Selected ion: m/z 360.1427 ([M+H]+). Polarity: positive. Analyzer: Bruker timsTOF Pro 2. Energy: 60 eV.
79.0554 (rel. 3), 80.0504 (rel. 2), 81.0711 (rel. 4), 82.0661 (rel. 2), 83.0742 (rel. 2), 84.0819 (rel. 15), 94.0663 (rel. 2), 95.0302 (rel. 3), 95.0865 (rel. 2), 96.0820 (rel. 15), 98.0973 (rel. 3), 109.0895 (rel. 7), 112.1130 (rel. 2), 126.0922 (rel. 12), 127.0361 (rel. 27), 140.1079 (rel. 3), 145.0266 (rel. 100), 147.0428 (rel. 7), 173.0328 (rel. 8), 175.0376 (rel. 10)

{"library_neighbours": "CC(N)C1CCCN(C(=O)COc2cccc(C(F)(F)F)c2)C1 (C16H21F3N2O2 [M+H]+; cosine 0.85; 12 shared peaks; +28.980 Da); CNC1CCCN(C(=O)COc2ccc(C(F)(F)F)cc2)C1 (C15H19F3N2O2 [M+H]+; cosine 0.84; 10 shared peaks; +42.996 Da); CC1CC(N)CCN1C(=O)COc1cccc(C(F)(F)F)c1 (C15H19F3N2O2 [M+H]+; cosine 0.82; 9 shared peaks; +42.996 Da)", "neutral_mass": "359.1344", "candidate_formulas": "C11H25N3O8S (-2.3 ppm), C17H20F3NO4 (+2.7 ppm), C17H26ClNO3S (+9.0 ppm); 71 CHNOPSFCl formulas within 10 ppm", "formula": "C17H20F3NO4", "precursor_ion": "C17H21F3NO4+", "rdbe": "7", "smiles": "O=C(O)CCC1CCCN(C(=O)COc2cccc(C(F)(F)F)c2)C1"}
